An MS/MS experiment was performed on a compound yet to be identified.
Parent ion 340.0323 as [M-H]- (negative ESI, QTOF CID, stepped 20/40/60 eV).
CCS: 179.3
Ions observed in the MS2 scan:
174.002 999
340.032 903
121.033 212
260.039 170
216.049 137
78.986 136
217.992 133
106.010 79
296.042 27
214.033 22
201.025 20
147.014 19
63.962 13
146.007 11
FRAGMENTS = 260.039 C13H10NO3S-, 216.049 C12H10NOS-, 174.002 C9H4NOS-, 121.033 C4H9O2S-, 78.986 CH3O2S-
FORMULA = C14H15NO5S2
RDBE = 8
SMILES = CC(C)(C(=O)Nc1ccc2sc(C(=O)O)cc2c1)S(C)(=O)=O
